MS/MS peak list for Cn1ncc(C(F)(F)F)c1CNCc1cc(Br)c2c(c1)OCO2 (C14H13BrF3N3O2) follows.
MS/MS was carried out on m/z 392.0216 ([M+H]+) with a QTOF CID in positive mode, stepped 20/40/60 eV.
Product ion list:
75.0214 : 0.05
77.0392 : 0.06
81.0459 : 0.09
131.0354 : 0.04
131.0415 : 0.11
131.0444 : 0.04
143.0448 : 0.04
149.0309 : 0.07
151.0481 : 1.00
169.1018 : 0.07
178.9433 : 0.10
212.9540 : 0.81
214.9562 : 0.06
214.9600 : 0.07
236.0982 : 0.05
392.0191 : 0.09
Collision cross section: 207.6
